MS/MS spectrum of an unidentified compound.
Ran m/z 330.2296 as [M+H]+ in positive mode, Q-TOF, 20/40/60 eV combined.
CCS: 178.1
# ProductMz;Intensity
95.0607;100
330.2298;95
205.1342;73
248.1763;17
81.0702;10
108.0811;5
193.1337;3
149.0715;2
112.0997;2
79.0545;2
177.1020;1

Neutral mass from [M+H]+: 330.2296 - 1.0073 = 329.2223 Da.
The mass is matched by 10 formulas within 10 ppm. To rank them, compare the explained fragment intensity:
C18H27N5O +2.3 ppm, 100%
C15H28FN5O2 -1.2 ppm, 56%
C16H32N3O2P -2.7 ppm, 56%
C15H31N5OS -7.9 ppm, 56%
C17H32ClN3O -3.2 ppm, 55%
Given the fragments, C18H27N5O is the most plausible formula (+2.3 ppm; RDBE 8).
Candidate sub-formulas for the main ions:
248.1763 C14H22N3O+, loss of C4H6N2
205.1342 C12H17N2O+, loss of C6H11N3
108.0811 C7H10N+, loss of C11H18N4O
95.0607 C5H7N2+, loss of C13H21N3O
81.0702 C6H9+, loss of C12H19N5O
Conclusion: 1-{4-[(1-methyl-1H-imidazol-2-yl)methyl]-1,4-diazepane-1-carbonyl}cyclohexane-1-carbonitrile, C18H27N5O, Cn1ccnc1CN1CCCN(C(=O)C2(C#N)CCCCC2)CC1.
